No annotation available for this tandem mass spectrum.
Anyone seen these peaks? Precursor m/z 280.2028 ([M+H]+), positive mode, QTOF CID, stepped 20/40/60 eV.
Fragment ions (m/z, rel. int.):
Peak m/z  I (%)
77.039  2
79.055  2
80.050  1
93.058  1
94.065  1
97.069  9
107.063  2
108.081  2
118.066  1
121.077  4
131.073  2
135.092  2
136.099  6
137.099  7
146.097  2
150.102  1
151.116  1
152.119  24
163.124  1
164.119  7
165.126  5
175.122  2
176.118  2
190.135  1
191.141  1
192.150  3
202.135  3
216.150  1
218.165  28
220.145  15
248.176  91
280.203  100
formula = C15H25N3O2
groups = methoxy; aniline nitrogen; pyrimidine
smiles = CCc1cc(NCC2(OC)CCOCC2)nc(CC)n1
